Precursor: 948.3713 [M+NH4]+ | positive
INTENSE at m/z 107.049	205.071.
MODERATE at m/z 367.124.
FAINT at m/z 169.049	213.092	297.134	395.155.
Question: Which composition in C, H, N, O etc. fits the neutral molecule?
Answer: C42H58O23
Question: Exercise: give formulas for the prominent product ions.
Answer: 205.071 C8H13O6+; 169.049 C8H9O4+; 107.049 C7H7O+
Question: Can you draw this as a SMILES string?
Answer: CC(=O)OCC1OC(OC(CC(=O)OCc2ccc(OC3OC(CO)C(O)C(O)C3O)cc2)(CC(C)C)C(=O)OCc2ccc(OC3OC(CO)C(O)C(O)C3O)cc2)C(O)C(O)C1O
Question: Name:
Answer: Gymnoside III
Question: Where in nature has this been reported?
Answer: Gymnadenia conopsea
Question: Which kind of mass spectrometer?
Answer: Orbitrap ID-X
Question: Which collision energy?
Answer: NCE 20
